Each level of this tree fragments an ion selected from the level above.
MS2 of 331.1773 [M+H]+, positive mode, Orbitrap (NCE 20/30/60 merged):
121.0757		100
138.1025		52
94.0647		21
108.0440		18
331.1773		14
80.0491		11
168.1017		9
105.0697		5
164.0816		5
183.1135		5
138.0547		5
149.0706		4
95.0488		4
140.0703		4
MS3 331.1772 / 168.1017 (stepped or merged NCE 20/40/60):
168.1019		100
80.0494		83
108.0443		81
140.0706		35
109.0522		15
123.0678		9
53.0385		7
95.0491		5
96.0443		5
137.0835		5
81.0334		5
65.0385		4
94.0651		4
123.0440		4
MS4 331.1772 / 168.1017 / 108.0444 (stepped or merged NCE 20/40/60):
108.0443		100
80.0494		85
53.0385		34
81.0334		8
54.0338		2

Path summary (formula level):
C17H23N4O3+, minus C8H9N3O gives C9H14NO2+, minus C3H8O gives C6H6NO+
Q: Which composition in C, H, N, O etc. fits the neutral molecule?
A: C17H22N4O3
Q: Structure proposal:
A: c1cc(NC(=O)NC2CCc3[nH]ncc3C2)cc(OC)c1OCC
